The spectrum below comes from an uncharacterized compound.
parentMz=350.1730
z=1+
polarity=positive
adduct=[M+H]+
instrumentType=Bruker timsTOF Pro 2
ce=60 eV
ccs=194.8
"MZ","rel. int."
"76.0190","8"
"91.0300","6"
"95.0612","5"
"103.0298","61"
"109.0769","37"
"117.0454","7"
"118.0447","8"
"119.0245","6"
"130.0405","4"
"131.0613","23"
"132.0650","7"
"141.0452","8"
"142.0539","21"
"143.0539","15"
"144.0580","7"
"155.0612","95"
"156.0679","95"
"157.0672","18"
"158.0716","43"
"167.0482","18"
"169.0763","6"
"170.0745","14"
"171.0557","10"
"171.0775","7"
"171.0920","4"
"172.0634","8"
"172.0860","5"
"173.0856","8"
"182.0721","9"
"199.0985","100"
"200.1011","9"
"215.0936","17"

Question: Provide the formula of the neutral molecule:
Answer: C18H19N7O
Question: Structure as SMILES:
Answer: Cc1cc(C)n(Cc2nc(-c3ccc(-n4nc(C)cc4C)nc3)no2)n1
